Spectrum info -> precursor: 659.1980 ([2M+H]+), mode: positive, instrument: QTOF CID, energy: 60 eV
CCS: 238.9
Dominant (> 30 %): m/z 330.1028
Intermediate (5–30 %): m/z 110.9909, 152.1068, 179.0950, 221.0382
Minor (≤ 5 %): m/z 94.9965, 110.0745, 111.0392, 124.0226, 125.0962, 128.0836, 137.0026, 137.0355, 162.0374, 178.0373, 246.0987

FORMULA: C15H15N5O2S
FRAGMENTS: 246.0987 C11H12N5O2+; 221.0382 C10H9N2O2S+; 124.0226 C6H6NS+
SMILES: CCc1nnc2n1CCN(C(=O)c1cc(-c3cccs3)on1)C2
